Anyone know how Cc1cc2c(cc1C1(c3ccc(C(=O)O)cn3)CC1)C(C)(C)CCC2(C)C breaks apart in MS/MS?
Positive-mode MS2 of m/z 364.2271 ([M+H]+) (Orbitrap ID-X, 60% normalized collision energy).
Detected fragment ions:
      mass   Relative annotation
   55.0541         21      C4H7+
   69.0697        100      C5H9+
  162.0552         18   C9H8NO2+
  225.0791         12 C14H11NO2+
  238.0871         18 C15H12NO2+
  251.0948         12 C16H13NO2+
  264.1029         12 C17H14NO2+
  265.1105         21 C17H15NO2+
  266.1185         17 C17H16NO2+
  279.1265         18 C18H17NO2+
  280.1343         23 C18H18NO2+
  294.1502         23 C19H20NO2+
